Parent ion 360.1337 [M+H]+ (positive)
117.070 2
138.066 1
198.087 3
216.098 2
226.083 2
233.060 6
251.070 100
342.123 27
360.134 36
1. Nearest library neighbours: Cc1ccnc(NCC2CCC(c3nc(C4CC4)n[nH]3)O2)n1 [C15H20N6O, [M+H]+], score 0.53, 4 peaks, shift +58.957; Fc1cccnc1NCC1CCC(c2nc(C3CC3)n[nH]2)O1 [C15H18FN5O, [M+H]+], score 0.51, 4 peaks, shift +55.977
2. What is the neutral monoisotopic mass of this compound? 359.1270
3. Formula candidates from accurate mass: C21H17N3O3 (-1.6 ppm), C21H20ClF2N (+3.3 ppm), C12H25NO9S (+4.0 ppm); 43 CHNOPSFCl formulas within 5 ppm
4. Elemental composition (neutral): C21H17N3O3
5. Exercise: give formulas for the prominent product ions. 342.123 C21H16N3O2+, 251.070 C16H11O3+, 233.060 C16H9O2+
6. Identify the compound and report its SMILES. O=C(NCc1ncccn1)c1ccc2c(c1)CC(c1ccccc1)OC2=O
7. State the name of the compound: 1-oxo-3-phenyl-N-[(pyrimidin-2-yl)methyl]-3,4-dihydro-1H-2-benzopyran-6-carboxamide
8. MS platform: Orbitrap ID-X
9. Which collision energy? NCE 20%
